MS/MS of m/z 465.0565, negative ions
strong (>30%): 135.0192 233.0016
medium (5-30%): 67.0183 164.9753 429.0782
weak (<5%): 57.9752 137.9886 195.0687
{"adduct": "[M+Cl]-", "neutral_mass": "430.0866", "formula": "C20H19ClN4O3S", "fragments": "429.0782 C20H18ClN4O3S-, 195.0687 C10H12ClN2-, 67.0183 C4H3O-", "groups": "amide, aniline nitrogen, benzene ring, piperazine, furan, thiazole, aryl chloride", "smiles": "O=C(Nc1nc(CC(=O)N2CCN(c3cccc(Cl)c3)CC2)cs1)c1ccco1", "instrument": "Orbitrap ID-X", "collision_energy": "NCE 60"}
